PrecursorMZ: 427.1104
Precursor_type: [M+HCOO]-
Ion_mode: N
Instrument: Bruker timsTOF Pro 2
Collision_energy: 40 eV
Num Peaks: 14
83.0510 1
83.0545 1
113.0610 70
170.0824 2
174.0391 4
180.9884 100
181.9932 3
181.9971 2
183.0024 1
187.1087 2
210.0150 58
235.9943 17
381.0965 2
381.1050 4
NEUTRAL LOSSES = CH2O2 (formic acid from the adduct) to 381.1050
FORMULA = C18H23ClN2O3S
SMILES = Cc1c(CNC(=O)NCC(CO)C2CCOC2)sc2ccc(Cl)cc12
